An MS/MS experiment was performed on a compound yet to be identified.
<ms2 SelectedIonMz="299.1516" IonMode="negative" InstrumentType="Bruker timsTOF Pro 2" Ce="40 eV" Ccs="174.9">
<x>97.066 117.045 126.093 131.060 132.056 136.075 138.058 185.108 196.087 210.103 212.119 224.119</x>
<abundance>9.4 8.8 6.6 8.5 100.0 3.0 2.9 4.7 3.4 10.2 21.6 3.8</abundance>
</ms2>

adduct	[M-H]-
formula	C16H20N4O2
smiles	CNC(=O)C12CCOCC1CN(c1cc(C)ncc1C#N)C2
